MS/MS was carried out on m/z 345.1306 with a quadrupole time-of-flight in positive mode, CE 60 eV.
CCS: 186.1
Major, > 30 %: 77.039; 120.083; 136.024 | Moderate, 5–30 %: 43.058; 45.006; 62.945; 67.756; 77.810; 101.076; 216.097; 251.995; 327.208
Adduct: [M+H]+
Neutral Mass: 344.1228
Formula: C15H24N2O3S2
Fragments: 77.039 C6H5+
Smiles: CC(C)(C)S(=O)Cc1cccc(NS(=O)(=O)N2CCCC2)c1
